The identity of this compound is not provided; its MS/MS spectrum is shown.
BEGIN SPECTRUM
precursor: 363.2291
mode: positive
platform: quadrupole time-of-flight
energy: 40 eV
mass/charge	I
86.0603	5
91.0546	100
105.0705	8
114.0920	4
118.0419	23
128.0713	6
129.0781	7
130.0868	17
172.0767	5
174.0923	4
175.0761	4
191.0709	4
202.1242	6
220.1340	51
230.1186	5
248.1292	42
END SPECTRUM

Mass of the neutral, [M+H]+ basis: 363.2291 - 1.0073 = 362.2218 Da
10 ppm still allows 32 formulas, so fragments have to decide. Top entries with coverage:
C13H30N8O2S +1.6 ppm, 66%
C20H30N2O4 +3.5 ppm, 98%
C13H27FN8O3 +7.8 ppm, 76%
We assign C20H30N2O4, which fits the MS/MS peaks best (+3.5 ppm; RDBE = 7).
Taking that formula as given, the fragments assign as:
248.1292 C14H18NO3+, loss of C6H13NO
220.1340 C13H18NO2+, loss of C7H13NO2
202.1242 C13H16NO+, loss of C7H15NO3
130.0868 C6H12NO2+, loss of C14H19NO2
129.0781 C6H11NO2+, loss of C14H20NO2
128.0713 C6H10NO2+, loss of C14H21NO2
118.0419 C8H6O+, loss of C12H25N2O3
91.0546 C7H7+, loss of C13H24N2O4; benzyl/tropylium
86.0603 C4H8NO+, loss of C16H23NO3
Likely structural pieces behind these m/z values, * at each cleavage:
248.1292 *Cc1ccc(C(=O)N2CC(C)OC(CO)C2)cc1
202.1242 *c1ccc(CN2CC(C)OC(C)C2)cc1
130.0868 *N1CC(C)OC(CO)C1
129.0781 *N1CC(C)OC(CO)C1
Result: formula C20H30N2O4, SMILES CC1CN(Cc2ccc(C(=O)N3CC(C)OC(CO)C3)cc2)CC(C)O1
A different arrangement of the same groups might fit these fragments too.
